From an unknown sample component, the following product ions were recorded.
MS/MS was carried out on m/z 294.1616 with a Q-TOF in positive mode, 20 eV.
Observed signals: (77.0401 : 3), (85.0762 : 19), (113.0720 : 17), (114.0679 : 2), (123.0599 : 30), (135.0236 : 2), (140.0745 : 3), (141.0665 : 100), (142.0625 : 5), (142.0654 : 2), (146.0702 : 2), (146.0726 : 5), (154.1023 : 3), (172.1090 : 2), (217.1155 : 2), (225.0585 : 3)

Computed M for [M+H]+: 294.1616 - 1.0073 = 293.1543
Got 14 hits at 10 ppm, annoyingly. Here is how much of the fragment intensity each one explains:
C15H20FN3O2 +1.3 ppm, 99%
C12H21F2N3O3 -2.6 ppm, 81%
C10H21ClFN7 +4.2 ppm, 65%
C13H25FNO3P -4.4 ppm, 62%
C10H23N5O3S +7.4 ppm, 92%
C15H20FN3O2 is favoured by the fragmentation data (+1.3 ppm; RDBE 7).
The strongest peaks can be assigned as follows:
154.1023 C9H13FN+, loss of C6H8N2O2
142.0625 C5H8N3O2+, loss of C10H13F
141.0665 C6H9N2O2+, loss of C9H12FN
123.0599 C8H8F+, loss of C7H13N3O2
113.0720 C5H9N2O+, loss of C10H12FNO
85.0762 C4H9N2+, loss of C11H12FNO2
Identified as N-[1-(2-fluorophenyl)ethyl]-N-methyl-2-(2-oxopiperazin-1-yl)acetamide (C15H20FN3O2); SMILES: CC(c1ccccc1F)N(C)C(=O)CN1CCNCC1=O
